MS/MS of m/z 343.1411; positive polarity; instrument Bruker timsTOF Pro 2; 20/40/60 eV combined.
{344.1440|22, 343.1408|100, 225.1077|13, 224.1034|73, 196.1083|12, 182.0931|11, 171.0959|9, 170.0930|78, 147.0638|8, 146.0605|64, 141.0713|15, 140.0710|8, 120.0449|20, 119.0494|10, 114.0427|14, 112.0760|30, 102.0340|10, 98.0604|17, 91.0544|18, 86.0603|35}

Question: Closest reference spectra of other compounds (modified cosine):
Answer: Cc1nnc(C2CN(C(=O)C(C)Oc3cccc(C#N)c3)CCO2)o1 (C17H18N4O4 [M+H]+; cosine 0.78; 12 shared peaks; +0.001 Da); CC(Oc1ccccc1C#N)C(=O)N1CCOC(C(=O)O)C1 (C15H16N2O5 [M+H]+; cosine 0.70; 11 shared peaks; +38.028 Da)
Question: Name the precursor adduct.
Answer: [M+H]+
Question: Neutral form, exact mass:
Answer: 342.1328
Question: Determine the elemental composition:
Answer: C17H18N4O4
Question: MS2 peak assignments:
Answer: 224.1034 C10H14N3O3+; 170.0930 C7H12N3O2+; 146.0605 C9H8NO+; 112.0760 C6H10NO+; 86.0603 C4H8NO+
Question: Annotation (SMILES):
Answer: c1(C)nnc(C2CN(C(=O)C(C)Oc3ccccc3C#N)CCO2)o1
